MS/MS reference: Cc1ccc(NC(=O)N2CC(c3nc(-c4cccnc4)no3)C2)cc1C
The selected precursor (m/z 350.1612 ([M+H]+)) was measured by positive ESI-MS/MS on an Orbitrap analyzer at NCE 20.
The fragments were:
**> 30 %** 132.055; 174.066; 203.093; 350.161
**5–30 %** 120.055; 134.096; 148.076
**≤ 5 %** 229.072
